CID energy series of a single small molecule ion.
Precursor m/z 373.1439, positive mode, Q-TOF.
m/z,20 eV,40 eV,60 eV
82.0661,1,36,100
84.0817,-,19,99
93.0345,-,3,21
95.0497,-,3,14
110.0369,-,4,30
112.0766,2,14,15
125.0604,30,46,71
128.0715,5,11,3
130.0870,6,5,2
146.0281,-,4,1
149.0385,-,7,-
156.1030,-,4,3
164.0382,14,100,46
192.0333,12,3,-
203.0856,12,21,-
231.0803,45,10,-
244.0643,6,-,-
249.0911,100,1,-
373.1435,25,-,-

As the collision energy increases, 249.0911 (C9H17N2O4S+) gives way to 82.0661 (C5H8N+) as the dominant ion.
adduct: [M+H]+
fragments: 249.0911 C9H17N2O4S+; 231.0803 C9H15N2O3S+; 192.0333 C6H10NO4S+; 164.0382 C5H10NO3S+; 128.0715 C6H10NO2+; 125.0604 C7H9O2+; 112.0766 C6H10NO+; 110.0369 C6H6O2+
formula: C16H24N2O6S
smiles: O=S(=O)(NCC(C)Oc1cccc(OC)c1)N1CCC(C(=O)O)CC1
